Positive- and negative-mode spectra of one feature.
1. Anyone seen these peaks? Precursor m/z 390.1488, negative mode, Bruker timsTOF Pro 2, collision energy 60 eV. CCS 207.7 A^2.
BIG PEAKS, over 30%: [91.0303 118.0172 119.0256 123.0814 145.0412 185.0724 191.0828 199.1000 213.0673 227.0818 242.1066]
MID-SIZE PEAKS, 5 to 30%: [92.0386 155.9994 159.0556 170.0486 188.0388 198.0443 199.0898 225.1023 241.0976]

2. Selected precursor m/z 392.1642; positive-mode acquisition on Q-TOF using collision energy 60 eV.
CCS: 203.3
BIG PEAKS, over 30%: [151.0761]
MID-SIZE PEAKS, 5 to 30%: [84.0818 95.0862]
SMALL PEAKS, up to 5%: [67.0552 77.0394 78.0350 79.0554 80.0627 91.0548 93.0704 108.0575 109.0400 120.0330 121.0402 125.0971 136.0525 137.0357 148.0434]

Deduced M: 391.1561 from 390.1488 as [M-H]-, 391.1569 from 392.1642 as [M+H]+.
{"formula": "C19H25N3O4S", "fragments": "from the [M-H]- precursor, 242.1066 C14H14N2O2-, 227.0818 C13H11N2O2-, 185.0724 C11H9N2O-, 123.0814 C8H11O-, 91.0303 C5H3N2-", "name": "4,5-diethyl-N-[5-(piperidine-1-sulfonyl)pyridin-2-yl]furan-2-carboxamide", "smiles": "C1CCCN(S(=O)(=O)c2ccc(NC(=O)c3cc(CC)c(CC)o3)nc2)C1"}
